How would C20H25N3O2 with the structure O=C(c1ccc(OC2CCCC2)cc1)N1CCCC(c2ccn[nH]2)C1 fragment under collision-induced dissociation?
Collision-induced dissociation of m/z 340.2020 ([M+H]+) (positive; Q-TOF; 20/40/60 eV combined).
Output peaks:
peakList = [(65.0386, 2), (93.0339, 15), (121.0290, 100), (189.0914, 31), (340.2026, 35)]
Ion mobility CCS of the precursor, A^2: 189.1
